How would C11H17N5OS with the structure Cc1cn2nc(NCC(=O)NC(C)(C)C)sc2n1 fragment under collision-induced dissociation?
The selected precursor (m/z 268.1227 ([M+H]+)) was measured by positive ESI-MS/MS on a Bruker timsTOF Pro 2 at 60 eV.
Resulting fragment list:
pic 167.0392 intensité 21 C6H7N4S+ | pic 115.0135 intensité 4 | pic 113.0174 intensité 68 | pic 86.0063 intensité 100 | pic 81.0451 intensité 2 | pic 71.9907 intensité 4 | pic 69.0453 intensité 3
CCS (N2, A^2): 169.2
